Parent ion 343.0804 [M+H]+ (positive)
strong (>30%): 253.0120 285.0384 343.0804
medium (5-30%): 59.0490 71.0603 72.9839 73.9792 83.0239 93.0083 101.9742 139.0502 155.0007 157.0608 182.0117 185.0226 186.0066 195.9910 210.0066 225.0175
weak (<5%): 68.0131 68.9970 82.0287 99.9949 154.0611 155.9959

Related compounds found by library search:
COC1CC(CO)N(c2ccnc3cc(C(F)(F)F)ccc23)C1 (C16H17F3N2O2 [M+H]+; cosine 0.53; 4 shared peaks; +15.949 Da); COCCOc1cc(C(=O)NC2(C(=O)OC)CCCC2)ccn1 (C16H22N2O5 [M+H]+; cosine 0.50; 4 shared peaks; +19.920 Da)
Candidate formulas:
C13H15ClN4O5 (+0.1 ppm), C12H15N4O6P (+0.6 ppm), C18H14O7 (-2.4 ppm), C8H15ClF4N4O4 (+3.9 ppm); 58 CHNOPSFCl formulas within 5 ppm
What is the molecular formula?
C13H15ClN4O5
Structural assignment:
COCCOc1cnn(-c2nc(OC)cc(OC)n2)c(=O)c1Cl
Instrument:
Orbitrap ID-X, MSn scans merged into one pseudo-MS2
Collision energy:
NCE 20/30/40/60 merged
